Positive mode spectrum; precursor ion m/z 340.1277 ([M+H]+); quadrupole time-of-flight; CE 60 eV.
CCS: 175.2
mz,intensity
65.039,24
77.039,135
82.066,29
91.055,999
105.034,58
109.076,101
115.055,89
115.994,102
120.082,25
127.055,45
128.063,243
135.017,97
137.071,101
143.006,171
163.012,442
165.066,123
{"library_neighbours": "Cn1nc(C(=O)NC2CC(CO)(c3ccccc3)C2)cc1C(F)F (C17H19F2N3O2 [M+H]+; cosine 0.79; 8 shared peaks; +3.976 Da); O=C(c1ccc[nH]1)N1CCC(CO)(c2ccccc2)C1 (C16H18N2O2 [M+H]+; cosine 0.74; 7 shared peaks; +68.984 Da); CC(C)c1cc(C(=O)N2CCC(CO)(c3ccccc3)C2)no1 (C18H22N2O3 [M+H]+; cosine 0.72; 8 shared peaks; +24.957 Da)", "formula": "C16H16F3N3O2", "smiles": "O=C(NC1CC(CO)(c2ccccc2)C1)c1nc[nH]c1C(F)(F)F"}
